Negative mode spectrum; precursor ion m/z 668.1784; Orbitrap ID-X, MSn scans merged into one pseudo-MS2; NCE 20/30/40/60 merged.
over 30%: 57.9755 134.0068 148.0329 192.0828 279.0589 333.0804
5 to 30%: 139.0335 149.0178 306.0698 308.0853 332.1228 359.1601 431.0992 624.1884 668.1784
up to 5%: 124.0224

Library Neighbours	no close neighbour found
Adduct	[M-H]-
Formula	C35H32FN5O4S2
Class	Organoheterocyclic compounds > Tetrahydroisoquinolines
Smiles	CN(C)CC#Cc1ccc(OCCCc2sc(N3CCc4cccc(C(=O)Nc5nc6ccccc6s5)c4C3)nc2C(=O)O)c(F)c1
